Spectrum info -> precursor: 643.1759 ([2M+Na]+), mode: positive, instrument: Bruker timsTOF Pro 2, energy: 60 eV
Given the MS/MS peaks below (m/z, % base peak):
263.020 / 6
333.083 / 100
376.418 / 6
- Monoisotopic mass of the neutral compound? 310.0922
- Elemental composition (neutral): C13H18N4OS2
- Any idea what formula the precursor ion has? C26H36N8NaO2S4+
